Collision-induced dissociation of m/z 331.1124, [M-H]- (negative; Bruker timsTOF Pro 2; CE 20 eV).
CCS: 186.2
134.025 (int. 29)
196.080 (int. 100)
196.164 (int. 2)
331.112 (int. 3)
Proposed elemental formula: C17H20N2O3S. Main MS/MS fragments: 196.080 C10H14NOS-; 134.025 C7H4NO2-. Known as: 5-(2,2-dimethylpropanamido)-N-(2-hydroxyphenyl)-3-methylthiophene-2-carboxamide. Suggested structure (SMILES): Cc1cc(NC(=O)C(C)(C)C)sc1C(=O)Nc1ccccc1O.
